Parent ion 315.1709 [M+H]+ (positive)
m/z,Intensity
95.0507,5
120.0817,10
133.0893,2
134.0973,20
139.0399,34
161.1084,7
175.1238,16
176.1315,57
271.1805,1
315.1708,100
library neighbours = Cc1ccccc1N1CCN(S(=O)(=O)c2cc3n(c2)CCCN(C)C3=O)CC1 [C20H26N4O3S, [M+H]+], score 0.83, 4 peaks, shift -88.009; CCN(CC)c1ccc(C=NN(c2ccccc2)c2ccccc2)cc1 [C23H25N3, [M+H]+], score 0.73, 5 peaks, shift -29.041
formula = C18H22N2O3
fragments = 176.1315 C11H16N2+, 139.0399 C7H7O3+, 134.0973 C9H12N+
groups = carboxylic acid; tertiary amine; aniline nitrogen; benzene ring; piperazine; furan
smiles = Cc1cc(CN2CCN(c3ccccc3)C(C)C2)oc1C(=O)O
instrument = Bruker timsTOF Pro 2
collision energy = 20 eV
ccs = 172.5
